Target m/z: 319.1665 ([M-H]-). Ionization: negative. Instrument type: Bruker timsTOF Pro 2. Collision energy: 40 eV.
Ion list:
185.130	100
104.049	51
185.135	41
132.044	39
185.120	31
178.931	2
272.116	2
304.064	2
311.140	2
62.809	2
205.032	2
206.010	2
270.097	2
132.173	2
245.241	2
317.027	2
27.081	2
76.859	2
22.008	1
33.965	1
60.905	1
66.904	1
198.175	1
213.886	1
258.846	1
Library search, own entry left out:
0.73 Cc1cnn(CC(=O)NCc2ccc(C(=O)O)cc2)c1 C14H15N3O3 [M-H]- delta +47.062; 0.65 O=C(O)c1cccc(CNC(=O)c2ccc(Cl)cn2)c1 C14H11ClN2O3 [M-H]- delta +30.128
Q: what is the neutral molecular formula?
C17H24N2O4
Can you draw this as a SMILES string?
COC1CCC(N(C)C(=O)NCc2ccc(C(=O)O)cc2)CC1
